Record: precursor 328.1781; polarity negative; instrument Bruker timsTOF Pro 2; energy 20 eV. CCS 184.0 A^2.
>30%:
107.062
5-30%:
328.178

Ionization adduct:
[M-H]-
Neutral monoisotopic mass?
329.1852
Which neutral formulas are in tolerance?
C17H23N5O2 (+0.6 ppm), C17H31NOS2 (+2.0 ppm), C14H27ClF3N3 (+2.5 ppm), C14H24FN5O3 (-2.9 ppm), C12H24ClN9 (+3.2 ppm); 26 CHNOPSFCl formulas within 10 ppm
Formula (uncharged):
C17H23N5O2
Which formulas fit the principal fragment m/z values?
107.062 C6H7N2-
Molecular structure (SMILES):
C1CCC(NC(=O)Nc2ccc(C)nc2)C(c2cnn(CC)c2)O1
